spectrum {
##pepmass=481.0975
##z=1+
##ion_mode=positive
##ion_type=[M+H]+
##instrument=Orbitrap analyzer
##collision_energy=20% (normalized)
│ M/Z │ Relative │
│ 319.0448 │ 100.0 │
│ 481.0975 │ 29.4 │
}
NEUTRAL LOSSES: C6H10O5 (an anhydrohexose) to 319.0448
FORMULA: C21H20O13
SMILES: C1(CO)OC(Oc2c(O)cc(O)c3c(=O)c(O)c(-c4ccc(O)c(O)c4)oc23)C(O)C(O)C1O
NAME: Gossypin
